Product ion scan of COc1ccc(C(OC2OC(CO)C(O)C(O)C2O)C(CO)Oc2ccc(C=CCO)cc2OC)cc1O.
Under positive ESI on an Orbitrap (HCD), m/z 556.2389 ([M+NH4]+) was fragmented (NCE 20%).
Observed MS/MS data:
137.060 <100> <C8H9O2+>
179.071 <73> <C10H11O3+>
341.139 <40> <C20H21O5+>
161.060 <39> <C10H9O2+>
163.075 <39> <C10H11O2+>
175.076 <37> <C11H11O2+>
311.129 <32> <C19H19O4+>
205.086 <31> <C12H13O3+>
329.139 <20> <C19H21O5+>
235.097 <19> <C13H15O4+>
187.076 <17> <C12H11O2+>
193.086 <17> <C11H13O3+>
309.113 <16> <C19H17O4+>
151.076 <15> <C9H11O2+>
359.150 <13> <C20H23O6+>
323.128 <11> <C20H19O4+>
